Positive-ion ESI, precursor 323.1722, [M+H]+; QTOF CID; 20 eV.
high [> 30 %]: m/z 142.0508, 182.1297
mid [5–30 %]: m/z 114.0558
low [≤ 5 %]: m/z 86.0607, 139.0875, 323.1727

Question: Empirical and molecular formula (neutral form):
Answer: C15H22N4O4
Question: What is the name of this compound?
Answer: 4-{2-[(2S,3S)-2-methyl-3-(5-methyl-1,3,4-oxadiazol-2-yl)piperidin-1-yl]-2-oxoethyl}morpholin-3-one
Question: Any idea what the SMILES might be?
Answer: Cc1nnc(C2CCCN(C(=O)CN3CCOCC3=O)C2C)o1
